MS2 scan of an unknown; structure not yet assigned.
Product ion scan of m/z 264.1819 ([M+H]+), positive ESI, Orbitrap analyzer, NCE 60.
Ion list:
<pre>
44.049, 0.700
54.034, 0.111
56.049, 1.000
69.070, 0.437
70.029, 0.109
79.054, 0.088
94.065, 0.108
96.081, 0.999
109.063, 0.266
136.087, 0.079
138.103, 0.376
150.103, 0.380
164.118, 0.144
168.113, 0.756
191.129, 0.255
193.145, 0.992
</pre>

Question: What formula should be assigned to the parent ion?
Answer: C13H22N5O+
Question: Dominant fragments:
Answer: 193.145 C10H17N4+, 191.129 C10H15N4+, 150.103 C8H12N3+, 138.103 C7H12N3+, 109.063 C5H7N3+, 69.070 C5H9+, 56.049 C3H6N+, 44.049 C2H6N+
Question: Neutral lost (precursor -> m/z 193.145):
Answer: C3H5NO
Question: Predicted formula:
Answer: C13H21N5O
Question: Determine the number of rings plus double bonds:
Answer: 6
Question: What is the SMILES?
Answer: CCNC(=O)N1CCn2c(nnc2C2CCCC2)C1
